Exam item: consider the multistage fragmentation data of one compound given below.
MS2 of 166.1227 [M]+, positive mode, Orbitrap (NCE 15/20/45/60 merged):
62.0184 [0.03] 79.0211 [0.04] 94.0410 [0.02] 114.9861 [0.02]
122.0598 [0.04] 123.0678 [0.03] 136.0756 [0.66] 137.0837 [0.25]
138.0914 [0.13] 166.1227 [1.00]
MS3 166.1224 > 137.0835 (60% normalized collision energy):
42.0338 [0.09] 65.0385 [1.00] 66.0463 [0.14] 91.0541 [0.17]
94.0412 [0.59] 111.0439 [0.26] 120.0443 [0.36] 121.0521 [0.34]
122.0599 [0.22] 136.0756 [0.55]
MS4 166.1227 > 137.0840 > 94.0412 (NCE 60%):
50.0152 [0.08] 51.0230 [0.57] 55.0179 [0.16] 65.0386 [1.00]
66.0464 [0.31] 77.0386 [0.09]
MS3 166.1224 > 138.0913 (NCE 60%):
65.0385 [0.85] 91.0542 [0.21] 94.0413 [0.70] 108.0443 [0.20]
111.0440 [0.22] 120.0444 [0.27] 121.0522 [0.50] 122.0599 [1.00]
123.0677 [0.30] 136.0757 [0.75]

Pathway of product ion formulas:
C10H16NO+ -(C2H5)-> C8H11NO+ -(C2H5N)-> C6H6O+
C10H16NO+ -(C2H4)-> C8H12NO+
formula: C10H16NO+
smiles: CC[N+](C)(C)c1cccc(O)c1
name: edrophonium
